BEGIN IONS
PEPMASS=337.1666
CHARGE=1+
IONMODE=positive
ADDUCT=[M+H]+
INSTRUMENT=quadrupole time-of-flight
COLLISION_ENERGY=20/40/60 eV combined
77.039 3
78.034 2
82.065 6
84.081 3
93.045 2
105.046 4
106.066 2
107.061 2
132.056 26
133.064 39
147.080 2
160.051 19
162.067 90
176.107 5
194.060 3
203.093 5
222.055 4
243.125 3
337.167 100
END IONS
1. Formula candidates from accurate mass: C19H20N4O2 (+2.1 ppm), C15H28O6S (-4.0 ppm), C13H22F2N4O4 (-4.7 ppm), C13H25ClN4O4 (+8.6 ppm), C9H24N10S2 (-10.0 ppm); 44 CHNOPSFCl formulas within 10 ppm
2. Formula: C19H20N4O2
3. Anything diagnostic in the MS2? 84.081 = tetrahydropyridinium (piperidine type), 77.039 = phenyl
4. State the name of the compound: 1-{3-methyl-2H-pyrazolo[3,4-b]pyridine-5-carbonyl}-4-phenoxypiperidine
5. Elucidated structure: Cc1[nH]nc2ncc(C(=O)N3CCC(Oc4ccccc4)CC3)cc12
